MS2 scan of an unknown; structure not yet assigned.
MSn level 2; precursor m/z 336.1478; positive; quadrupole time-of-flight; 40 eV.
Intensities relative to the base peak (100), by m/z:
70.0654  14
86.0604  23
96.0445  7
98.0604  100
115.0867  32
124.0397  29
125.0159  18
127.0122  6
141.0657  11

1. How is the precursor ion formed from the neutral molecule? [M+H]+
2. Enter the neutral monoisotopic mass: 335.1401
3. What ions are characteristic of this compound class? 125.0159 = chlorobenzyl, 70.0654 = pyrrolinium (proline/pyrrolidine immonium)
4. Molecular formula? C17H22ClN3O2
5. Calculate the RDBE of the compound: 8
6. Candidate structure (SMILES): NC(=O)C1CCN(C(=O)NCC2(c3ccc(Cl)cc3)CCC2)C1
